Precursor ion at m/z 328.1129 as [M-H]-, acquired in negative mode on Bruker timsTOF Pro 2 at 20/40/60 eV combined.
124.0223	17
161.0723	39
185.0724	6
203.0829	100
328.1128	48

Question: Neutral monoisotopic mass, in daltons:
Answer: 329.1198
Question: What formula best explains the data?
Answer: C17H19N3O2S
Question: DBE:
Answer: 10
Question: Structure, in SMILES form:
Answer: C(C)(=O)Nc1c(C)ccc(NC(=O)c2cnc(C3CC3)s2)c1C
